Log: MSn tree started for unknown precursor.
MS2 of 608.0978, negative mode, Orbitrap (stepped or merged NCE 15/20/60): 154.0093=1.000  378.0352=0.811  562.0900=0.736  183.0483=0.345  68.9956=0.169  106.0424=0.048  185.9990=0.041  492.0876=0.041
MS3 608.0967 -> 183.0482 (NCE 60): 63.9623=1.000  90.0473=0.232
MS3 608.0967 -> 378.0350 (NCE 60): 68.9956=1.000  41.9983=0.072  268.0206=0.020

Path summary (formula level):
C26H21F7NO6S- -(C17H10F7NO4)-> C9H11O2S-
Q: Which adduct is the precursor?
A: [M+HCOO]-
Q: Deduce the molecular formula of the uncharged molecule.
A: C25H20F7NO4S
Q: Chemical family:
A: Benzenoids > Benzene and substituted derivatives > Biphenyls and derivatives
Q: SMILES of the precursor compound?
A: CCS(=O)(=O)c1ccc(CC(=O)Nc2ccc(-c3ccc(C(O)(C(F)(F)F)C(F)(F)F)cc3F)cc2)cc1
